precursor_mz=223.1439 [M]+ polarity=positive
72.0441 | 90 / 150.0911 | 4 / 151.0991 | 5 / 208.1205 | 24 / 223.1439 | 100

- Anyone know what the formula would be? C12H19N2O2+
- Main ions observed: 208.1205 C11H16N2O2+, 151.0991 C9H13NO+, 150.0911 C9H12NO+, 72.0441 C3H6NO+
- What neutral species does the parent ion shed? CH3 (a methyl radical) to 208.1205
- Present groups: quaternary ammonium, carbamate, benzene ring
- Structural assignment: CN(C)C(=O)Oc1cccc([N+](C)(C)C)c1
- Compound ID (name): Neostigmine
- Instrument: Orbitrap ID-X
- Energy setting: stepped or merged NCE 20/45/60
